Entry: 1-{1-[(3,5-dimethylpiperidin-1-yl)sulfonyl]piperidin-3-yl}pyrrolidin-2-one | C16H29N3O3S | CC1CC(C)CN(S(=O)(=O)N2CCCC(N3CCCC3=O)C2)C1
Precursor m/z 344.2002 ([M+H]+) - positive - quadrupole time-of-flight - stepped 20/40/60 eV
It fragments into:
231.081 100 C9H15N2O3S+
344.201 18 C16H30N3O3S+
138.092 17 C8H12NO+
167.118 17 C9H15N2O+
82.065 15 C5H8N+
84.081 14 C5H10N+
233.078 6
